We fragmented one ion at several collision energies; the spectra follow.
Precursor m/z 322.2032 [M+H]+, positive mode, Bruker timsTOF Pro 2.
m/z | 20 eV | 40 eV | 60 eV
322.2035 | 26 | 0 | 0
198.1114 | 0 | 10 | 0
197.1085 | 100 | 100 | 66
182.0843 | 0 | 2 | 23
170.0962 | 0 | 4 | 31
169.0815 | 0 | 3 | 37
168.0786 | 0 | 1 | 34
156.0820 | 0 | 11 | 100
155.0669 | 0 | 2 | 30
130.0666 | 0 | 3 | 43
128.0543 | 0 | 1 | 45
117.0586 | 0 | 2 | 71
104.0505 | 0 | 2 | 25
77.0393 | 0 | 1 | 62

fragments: 197.1085 C13H13N2+, 182.0843 C12H10N2+, 104.0505 C7H6N+, 77.0393 C6H5+
formula: C19H23N5
smiles: C1Cc2c(Cn3cnc(C(C)(C)C)n3)nn(-c3ccccc3)c2C1
